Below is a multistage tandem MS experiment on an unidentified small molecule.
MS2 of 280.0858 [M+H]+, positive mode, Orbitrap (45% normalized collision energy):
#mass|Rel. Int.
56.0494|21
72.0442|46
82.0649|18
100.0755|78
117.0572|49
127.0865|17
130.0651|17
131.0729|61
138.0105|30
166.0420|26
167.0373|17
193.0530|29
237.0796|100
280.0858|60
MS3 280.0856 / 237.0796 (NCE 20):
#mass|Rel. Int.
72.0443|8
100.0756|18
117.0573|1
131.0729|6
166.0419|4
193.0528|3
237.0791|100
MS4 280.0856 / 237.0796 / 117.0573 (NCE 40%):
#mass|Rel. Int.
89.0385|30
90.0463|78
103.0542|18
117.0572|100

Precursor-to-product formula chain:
C13H15ClN3O2+, minus CHNO gives C12H14ClN2O+, minus C4H7ClNO gives C8H7N+
Formula: C13H14ClN3O2
Class: Benzenoids > Benzene and substituted derivatives > Halobenzenes
Smiles: c1cc(N2CC(N3CCOCC3)=NC2=O)ccc1Cl
Name: Imepitoin
